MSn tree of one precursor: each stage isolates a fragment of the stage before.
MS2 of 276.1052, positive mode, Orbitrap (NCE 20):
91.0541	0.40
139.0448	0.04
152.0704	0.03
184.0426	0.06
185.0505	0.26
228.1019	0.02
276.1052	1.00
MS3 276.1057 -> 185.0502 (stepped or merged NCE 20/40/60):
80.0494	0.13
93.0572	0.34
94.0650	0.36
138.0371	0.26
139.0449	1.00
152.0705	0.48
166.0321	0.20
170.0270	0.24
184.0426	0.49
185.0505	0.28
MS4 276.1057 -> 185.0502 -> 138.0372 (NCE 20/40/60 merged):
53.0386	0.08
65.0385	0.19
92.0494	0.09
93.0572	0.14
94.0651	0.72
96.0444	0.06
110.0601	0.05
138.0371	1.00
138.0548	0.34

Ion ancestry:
C15H18NO2S+ -(C7H7)-> C8H11NO2S+ -(CH3O2)-> C7H8NS+
{"adduct": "[M+H]+", "formula": "C15H17NO2S", "smiles": "COc1cc(C)nc(OC)c1SCc1ccccc1"}
